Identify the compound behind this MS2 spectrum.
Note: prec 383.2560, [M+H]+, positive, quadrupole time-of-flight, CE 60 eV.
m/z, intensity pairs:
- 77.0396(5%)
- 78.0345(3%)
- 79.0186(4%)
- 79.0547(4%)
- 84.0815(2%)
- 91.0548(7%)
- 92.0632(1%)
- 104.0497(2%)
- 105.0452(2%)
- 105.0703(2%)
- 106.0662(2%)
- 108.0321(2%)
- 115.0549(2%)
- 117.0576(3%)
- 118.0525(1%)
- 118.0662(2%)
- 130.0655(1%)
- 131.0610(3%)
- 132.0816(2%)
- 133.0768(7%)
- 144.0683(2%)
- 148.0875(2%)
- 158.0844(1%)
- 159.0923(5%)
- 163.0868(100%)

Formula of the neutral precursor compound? C21H30N6O. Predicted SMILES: CC1CCCc2cc(C(=O)Nc3ccc(N4CCC(N(C)C)CC4)cn3)nn21.
